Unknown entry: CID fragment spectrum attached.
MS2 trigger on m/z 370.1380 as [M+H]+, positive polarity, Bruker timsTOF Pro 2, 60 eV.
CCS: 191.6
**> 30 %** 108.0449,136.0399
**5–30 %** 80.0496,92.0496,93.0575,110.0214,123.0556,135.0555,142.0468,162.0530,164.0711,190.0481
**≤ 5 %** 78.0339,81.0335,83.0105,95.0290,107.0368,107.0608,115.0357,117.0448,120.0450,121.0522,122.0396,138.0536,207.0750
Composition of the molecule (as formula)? C17H18F3N3O3. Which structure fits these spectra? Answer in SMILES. CCOc1nc(C)ccc1C(=O)NCc1ccc(OCC(F)(F)F)nc1. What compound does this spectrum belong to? 2-ethoxy-6-methyl-N-{[6-(2,2,2-trifluoroethoxy)pyridin-3-yl]methyl}pyridine-3-carboxamide.
